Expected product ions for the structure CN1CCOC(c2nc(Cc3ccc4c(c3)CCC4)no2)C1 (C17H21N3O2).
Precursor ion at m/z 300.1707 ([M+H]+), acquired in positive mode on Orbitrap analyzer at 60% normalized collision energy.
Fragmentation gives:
{42.0337, 3}
{44.0493, 3}
{70.0648, 20}
{72.0804, 8}
{91.0539, 58}
{100.0754, 19}
{103.0539, 2}
{115.0539, 5}
{116.0618, 21}
{129.0695, 14}
{131.0852, 100}
{145.0758, 4}
